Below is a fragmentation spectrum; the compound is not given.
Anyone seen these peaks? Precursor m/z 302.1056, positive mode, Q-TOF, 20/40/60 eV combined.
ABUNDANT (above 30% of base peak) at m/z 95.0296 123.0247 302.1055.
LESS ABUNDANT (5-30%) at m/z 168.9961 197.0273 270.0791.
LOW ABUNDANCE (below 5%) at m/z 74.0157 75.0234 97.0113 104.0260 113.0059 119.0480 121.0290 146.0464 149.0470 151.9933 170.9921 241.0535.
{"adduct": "[M+H]+", "formula": "C14H12FN5O2", "smiles": "COCc1ncc(-c2noc(-c3ccc(F)cc3)n2)c(N)n1"}
